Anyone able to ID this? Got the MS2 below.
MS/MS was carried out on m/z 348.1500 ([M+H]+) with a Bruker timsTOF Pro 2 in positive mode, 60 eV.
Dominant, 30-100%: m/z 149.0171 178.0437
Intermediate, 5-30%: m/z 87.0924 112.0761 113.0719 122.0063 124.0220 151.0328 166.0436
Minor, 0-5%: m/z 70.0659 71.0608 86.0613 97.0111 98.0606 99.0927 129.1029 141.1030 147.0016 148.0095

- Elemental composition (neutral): C16H21N5O2S
- Translate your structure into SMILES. c12c(C)csc1ncnc2NCCC(=O)N1CCN(C(C)=O)CC1
